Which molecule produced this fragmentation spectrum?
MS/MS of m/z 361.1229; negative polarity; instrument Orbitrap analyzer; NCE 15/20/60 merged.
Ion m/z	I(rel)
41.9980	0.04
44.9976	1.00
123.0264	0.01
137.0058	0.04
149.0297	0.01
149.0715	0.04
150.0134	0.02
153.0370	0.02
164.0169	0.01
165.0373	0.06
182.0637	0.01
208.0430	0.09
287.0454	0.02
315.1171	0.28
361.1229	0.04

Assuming [M+HCOO]-, subtracting the adduct gives 361.1229 - 44.9982 = 316.1247 Da for the neutral.
26 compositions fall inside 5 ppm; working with C17H20N2O2S (+0.5 ppm; RDBE 9).
What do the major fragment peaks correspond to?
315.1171 C17H19N2O2S-, loss of formic acid from the adduct (CH2O2)
208.0430 C10H10NO2S-, loss of C8H11NO2
165.0373 C9H9OS-, loss of C9H12N2O3
149.0715 C8H9N2O-, loss of C10H12O3S
137.0058 C7H5OS-, loss of C11H16N2O3
41.9980 CNO-, loss of C17H21NO3S; cyanate
These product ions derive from CSc1ccc(C(O)CNC(=O)NCc2ccccc2)cc1, molecular formula C17H20N2O2S.
